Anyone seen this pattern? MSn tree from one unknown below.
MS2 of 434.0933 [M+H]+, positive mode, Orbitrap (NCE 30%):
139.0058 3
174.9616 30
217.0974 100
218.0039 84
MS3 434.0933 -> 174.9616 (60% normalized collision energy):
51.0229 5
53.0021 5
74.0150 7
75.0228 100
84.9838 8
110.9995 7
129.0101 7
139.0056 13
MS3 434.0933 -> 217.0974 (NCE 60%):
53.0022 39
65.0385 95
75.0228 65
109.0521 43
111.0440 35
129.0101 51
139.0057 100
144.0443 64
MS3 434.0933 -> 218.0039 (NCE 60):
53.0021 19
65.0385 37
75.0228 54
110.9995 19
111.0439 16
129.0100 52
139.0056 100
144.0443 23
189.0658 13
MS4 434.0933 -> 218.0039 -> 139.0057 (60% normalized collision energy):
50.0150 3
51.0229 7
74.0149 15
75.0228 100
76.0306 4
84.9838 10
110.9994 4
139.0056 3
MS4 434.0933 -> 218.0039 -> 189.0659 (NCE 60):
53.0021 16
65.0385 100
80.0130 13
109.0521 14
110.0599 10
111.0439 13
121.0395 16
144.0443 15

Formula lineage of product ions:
C20H21ClN3O4S+ -(C14H17N3O2)-> C6H4ClO2S+
C20H21ClN3O4S+ -(C8H8ClNO2S)-> C12H13N2O2+
C20H21ClN3O4S+ -(C12H12N2O2)-> C8H9ClNO2S+
formula: C20H20ClN3O4S
smiles: CCOc1ccc(-c2ccc(OCCNS(=O)(=O)c3ccccc3Cl)nn2)cc1
